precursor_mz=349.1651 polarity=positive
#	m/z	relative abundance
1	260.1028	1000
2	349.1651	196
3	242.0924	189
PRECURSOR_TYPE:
[M+H]+
exact_mass_neutral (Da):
348.1586
Candidate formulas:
C10H26F2N6OS2 (+0.2 ppm), C14H27F3O4S (-1.1 ppm), C20H20N4O2 (-2.3 ppm), C11H22FN8O2P (-2.6 ppm); 31 CHNOPSFCl formulas within 5 ppm
Give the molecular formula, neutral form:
C20H20N4O2
Q: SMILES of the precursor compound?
Cc1ccccc1NC(=O)c1cc(C(=O)Nc2ccccc2C)n(C)n1
Identify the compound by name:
1-methyl-N~3~,N~5~-bis(2-methylphenyl)-1H-pyrazole-3,5-dicarboxamide
MS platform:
Orbitrap ID-X
Which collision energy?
NCE 20%
